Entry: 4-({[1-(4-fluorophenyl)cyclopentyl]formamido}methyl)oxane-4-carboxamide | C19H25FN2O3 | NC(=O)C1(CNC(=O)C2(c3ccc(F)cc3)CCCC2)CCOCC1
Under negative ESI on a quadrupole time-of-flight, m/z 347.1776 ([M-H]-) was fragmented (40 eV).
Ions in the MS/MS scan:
	128.072 100 C6H10NO2-
	110.061 53 C6H8NO-
	126.056 30 C6H8NO2-
	98.061 19 C5H8NO-
	329.168 13 C19H22FN2O2-
	108.046 13 C6H6NO-
	183.077 10 C8H11N2O3-
	80.050 5 C5H6N-
CCS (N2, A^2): 181.6
